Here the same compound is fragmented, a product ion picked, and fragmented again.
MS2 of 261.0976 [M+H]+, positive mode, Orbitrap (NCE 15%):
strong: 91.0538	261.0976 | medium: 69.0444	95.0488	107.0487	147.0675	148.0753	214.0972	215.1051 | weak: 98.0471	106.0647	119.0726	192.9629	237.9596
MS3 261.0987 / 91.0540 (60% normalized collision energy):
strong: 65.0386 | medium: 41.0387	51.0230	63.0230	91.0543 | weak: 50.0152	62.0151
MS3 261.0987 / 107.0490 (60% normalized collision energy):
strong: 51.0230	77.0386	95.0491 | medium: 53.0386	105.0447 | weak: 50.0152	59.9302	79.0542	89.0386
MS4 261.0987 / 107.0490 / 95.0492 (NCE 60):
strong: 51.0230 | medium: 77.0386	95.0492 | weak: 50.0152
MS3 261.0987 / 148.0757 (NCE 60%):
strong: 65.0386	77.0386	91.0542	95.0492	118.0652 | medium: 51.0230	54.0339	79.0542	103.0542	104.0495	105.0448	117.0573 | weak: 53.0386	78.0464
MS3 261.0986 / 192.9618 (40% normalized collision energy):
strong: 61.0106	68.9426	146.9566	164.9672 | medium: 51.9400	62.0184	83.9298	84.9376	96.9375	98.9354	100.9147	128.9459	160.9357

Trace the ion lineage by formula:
C12H13N4O3+, minus C5H6N4O3 gives C7H7+
C12H13N4O3+, minus C3H3N3O2 gives C9H10NO+
FORMULA	C12H12N4O3
NAME	Benznidazole
SMILES	O=C(Cn1ccnc1[N+](=O)[O-])NCc1ccccc1
